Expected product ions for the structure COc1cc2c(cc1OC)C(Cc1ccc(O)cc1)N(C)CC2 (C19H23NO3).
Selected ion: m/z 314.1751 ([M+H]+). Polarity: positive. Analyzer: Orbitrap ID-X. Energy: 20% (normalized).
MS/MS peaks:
m/z 107.0486, 15 / 189.0909, 8 / 271.1331, 6 / 283.1330, 48 / 314.1753, 100.
